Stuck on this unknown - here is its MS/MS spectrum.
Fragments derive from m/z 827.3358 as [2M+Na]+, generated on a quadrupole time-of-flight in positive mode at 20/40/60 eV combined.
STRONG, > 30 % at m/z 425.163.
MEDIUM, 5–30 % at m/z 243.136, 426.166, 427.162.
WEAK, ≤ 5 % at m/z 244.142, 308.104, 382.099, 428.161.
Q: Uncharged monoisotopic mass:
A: 402.1726
Q: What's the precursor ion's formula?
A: C40H52N8NaO6S2+
Q: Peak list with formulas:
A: 308.104 C12H19N3NaO3S+
Q: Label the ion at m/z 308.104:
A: C12H19N3NaO3S+
Q: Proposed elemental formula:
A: C20H26N4O3S
Q: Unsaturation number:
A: 10
Q: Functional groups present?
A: amide, aniline nitrogen, sulfonamide, benzene ring, pyrazole
Q: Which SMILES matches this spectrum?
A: CCN(C(=O)Cn1nc(C)c(S(=O)(=O)N2CCc3ccccc32)c1C)C1CC1
